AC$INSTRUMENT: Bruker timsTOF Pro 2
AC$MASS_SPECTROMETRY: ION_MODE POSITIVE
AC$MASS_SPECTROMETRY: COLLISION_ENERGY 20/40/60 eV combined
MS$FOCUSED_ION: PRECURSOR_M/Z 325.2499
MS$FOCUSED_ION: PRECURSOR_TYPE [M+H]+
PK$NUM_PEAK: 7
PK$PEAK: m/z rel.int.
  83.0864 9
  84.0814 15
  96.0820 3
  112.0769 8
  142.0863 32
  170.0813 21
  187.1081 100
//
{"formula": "C18H32N2O3", "smiles": "CC1CCC(C(C)C)C(OCC(=O)N2CCC(C(N)=O)CC2)C1"}
